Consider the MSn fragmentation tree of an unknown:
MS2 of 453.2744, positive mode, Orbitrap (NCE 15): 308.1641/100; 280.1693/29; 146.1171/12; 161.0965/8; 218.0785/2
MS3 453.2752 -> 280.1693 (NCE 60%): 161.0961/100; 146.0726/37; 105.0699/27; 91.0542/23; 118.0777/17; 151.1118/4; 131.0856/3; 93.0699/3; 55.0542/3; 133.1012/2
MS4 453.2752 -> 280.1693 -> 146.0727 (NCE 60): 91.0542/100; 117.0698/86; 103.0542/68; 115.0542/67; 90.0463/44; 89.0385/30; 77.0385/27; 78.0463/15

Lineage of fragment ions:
C27H37N2O4+ -(C8H15NO3)-> C19H22NO+ -(C9H12N)-> C10H10O+
1. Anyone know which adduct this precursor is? [M+H]+
2. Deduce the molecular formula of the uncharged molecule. C27H36N2O4
3. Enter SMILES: COC(=O)C(CC(C)C)NC(=O)C(Cc1ccccc1)NC(=O)c1ccc(C(C)(C)C)cc1
